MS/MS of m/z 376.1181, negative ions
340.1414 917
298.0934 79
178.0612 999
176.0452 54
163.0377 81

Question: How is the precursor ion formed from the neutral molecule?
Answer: [M+Cl]-
Question: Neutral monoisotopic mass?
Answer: 341.1488
Question: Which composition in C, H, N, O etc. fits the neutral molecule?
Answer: C17H19N5O3
Question: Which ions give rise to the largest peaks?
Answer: 340.1414 C17H18N5O3-; 298.0934 C14H12N5O3-
Question: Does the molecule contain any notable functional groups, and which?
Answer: amide; pyridine; pyrimidine
Question: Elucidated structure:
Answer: CCCn1c(C(=O)Nc2cccnc2)cc2c(=O)n(C)c(=O)n(C)c21
Question: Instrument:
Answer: Orbitrap ID-X
Question: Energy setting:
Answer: stepped or merged NCE 15/20/60
